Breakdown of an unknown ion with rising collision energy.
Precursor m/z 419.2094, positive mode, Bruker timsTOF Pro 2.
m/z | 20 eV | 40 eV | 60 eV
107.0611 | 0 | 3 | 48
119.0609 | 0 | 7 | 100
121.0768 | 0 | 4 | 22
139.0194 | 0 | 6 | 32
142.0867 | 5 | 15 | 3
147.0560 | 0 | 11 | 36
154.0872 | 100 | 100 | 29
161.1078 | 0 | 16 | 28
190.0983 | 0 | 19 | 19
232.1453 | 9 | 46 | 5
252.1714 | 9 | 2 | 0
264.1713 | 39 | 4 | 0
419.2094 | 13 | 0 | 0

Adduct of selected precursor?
[M+H]+
Identify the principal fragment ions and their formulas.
161.1078 C10H13N2+, 142.0867 C7H12NO2+, 139.0194 C7H4FO2+, 119.0609 C7H7N2+
Which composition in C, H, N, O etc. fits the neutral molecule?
C21H27FN4O4
Tentative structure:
COCCN1C(=O)CC(CNC(=O)c2c(O)cccc2F)C1c1cnn(C(C)C)c1
